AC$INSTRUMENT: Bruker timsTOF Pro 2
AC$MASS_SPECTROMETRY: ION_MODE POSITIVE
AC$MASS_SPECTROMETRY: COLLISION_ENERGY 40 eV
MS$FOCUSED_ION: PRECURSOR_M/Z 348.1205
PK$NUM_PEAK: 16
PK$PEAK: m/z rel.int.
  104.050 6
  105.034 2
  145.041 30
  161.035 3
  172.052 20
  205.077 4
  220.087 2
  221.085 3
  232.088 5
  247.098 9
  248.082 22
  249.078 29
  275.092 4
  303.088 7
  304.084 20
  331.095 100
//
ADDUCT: [M+H]+
FORMULA: C17H13N7O2
PRECURSOR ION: C17H14N7O2+
RDBE: 15
SMILES: NC(=O)c1n[nH]c2ccc(NC(=O)c3ccc(-n4cnnc4)cc3)cc12
